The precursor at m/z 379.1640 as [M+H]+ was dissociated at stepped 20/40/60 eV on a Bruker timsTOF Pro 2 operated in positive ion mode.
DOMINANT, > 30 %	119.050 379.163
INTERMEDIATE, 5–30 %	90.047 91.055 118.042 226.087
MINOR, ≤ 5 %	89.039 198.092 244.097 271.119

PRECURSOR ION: C20H22F3N2O2+
FORMULA: C20H21F3N2O2
SMILES: N1(C(=O)c2cccc(COc3ccc(C)nc3)c2)CCC(C(F)(F)F)CC1
NAME: 2-methyl-5-({3-[4-(trifluoromethyl)piperidine-1-carbonyl]phenyl}methoxy)pyridine
